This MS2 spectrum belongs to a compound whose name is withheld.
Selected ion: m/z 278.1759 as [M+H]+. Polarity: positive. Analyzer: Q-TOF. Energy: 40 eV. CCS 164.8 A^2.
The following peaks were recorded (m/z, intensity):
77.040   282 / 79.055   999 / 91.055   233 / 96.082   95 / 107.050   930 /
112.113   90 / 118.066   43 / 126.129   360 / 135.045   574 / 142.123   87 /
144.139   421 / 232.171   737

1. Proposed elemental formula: C16H23NO3
2. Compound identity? 2-[3-(hydroxymethyl)-3-propylpyrrolidin-1-yl]-2-phenylacetic acid
3. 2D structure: CCCC1(CO)CCN(C(C(=O)O)c2ccccc2)C1
